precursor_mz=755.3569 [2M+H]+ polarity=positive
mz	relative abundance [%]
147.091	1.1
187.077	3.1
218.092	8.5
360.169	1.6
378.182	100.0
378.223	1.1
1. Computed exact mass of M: 377.1739
2. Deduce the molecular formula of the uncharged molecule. C22H23N3O3
3. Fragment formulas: 378.182 C22H24N3O3+; 218.092 C11H12N3O2+; 187.077 C12H11O2+
4. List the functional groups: amide; lactam; benzene ring; pyridine; furan
5. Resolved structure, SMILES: Cc1ccc(C)c2c(C)c(C(=O)NC3CCCN(c4cccnc4)C3=O)oc12
6. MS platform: Bruker timsTOF Pro 2
7. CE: 40 eV
8. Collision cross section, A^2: 272.4
